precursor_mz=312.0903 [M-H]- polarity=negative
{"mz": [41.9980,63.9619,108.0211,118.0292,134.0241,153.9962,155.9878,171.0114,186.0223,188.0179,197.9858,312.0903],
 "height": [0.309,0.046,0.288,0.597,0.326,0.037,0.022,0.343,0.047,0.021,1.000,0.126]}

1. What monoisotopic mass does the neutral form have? 313.0984
2. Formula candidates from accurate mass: C8H20N5O4PS (+0.7 ppm), C17H16ClN3O (-2.0 ppm), C14H19NO5S (-2.6 ppm), C9H18Cl2FN7 (-2.9 ppm); 20 CHNOPSFCl formulas within 5 ppm
3. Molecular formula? C14H19NO5S
4. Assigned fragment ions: 197.9858 C7H4NO4S-, 171.0114 C7H7O3S-, 41.9980 CNO-
5. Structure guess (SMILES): COc1ccc(S(=O)(=O)NC(=O)C(C)OCC2CC2)cc1
6. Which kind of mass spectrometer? Orbitrap ID-X
7. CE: 45% (normalized)
